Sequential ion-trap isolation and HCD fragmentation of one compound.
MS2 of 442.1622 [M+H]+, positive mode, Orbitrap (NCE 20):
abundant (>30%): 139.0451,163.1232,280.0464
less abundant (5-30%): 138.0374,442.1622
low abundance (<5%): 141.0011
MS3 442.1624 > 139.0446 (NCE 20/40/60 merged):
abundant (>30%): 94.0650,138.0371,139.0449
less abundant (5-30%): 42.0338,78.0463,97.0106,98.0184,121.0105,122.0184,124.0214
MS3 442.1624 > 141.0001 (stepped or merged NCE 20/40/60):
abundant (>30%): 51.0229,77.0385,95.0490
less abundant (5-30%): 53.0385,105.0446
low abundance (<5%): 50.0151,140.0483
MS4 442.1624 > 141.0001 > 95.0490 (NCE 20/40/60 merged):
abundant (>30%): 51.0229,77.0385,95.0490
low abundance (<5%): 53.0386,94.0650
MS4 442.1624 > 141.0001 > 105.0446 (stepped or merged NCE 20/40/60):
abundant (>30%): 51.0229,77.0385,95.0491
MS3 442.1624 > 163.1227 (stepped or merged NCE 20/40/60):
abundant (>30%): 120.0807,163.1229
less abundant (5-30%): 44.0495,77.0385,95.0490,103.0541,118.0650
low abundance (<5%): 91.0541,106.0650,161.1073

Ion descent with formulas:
C23H28N3O2S2+ -(C16H19N2O2S)-> C7H9NS+
C23H28N3O2S2+ -(C17H23N3S)-> C6H5O2S+
C23H28N3O2S2+ -(C13H13NO2S2)-> C10H15N2+
1. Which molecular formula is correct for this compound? C23H27N3O2S2
2. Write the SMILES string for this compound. c1ccccc1N1CCN(C(c2cccs2)C(C)NS(=O)(=O)c2ccccc2)CC1
